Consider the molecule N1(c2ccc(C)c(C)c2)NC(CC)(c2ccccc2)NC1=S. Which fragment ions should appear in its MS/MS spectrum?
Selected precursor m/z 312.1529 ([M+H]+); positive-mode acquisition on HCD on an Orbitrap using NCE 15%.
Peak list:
134.0966=44
149.0422=10
166.0688=71
179.0642=21
209.1112=22
236.1439=100
295.1272=36
312.1534=21
